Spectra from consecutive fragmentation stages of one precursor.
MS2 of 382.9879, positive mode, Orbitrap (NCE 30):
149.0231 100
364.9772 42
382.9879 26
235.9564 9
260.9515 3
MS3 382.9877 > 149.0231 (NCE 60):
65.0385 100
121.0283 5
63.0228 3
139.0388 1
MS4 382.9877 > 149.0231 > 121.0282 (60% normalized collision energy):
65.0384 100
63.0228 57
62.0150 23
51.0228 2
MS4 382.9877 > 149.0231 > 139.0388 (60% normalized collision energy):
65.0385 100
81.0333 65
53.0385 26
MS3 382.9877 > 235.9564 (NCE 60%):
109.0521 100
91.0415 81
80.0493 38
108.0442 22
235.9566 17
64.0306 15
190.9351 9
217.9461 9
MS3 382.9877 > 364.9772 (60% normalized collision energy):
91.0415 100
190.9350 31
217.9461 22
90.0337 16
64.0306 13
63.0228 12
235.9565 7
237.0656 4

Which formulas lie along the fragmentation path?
C14H12IN2O3+ -(C6H7IN2)-> C8H5O3+ -(CO)-> C7H5O2+
C14H12IN2O3+ -(H2O)-> C14H10IN2O2+
Ionized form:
[M+H]+
Provide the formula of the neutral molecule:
C14H11IN2O3
Structure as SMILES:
Cc1nc(NC(=O)c2ccc3c(c2)OCO3)ccc1I
